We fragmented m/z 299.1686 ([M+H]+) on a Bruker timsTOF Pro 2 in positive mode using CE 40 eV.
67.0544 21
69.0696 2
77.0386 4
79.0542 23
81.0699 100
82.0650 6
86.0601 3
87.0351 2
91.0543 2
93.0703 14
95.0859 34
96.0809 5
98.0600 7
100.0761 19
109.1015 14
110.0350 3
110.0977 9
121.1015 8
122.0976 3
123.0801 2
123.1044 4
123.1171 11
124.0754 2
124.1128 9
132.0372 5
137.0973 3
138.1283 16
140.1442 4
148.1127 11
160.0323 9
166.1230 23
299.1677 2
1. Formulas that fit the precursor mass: C14H20F2N4O (+2.7 ppm), C13H25ClF2N2O (-3.4 ppm), C14H23FN4S (-4.8 ppm); 22 CHNOPSFCl formulas within 10 ppm
2. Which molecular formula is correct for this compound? C14H20F2N4O
3. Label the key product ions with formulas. 166.1230 C10H16NO+; 138.1283 C9H16N+; 100.0761 C5H10NO+; 95.0859 C7H11+; 93.0703 C7H9+; 81.0699 C6H9+; 79.0542 C6H7+; 67.0544 C5H7+
4. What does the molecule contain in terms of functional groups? urea, piperidine, pyrazole
5. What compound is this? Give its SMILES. CC1CCN(C(=O)Nc2cnn(C(F)F)c2)CC12CCC2
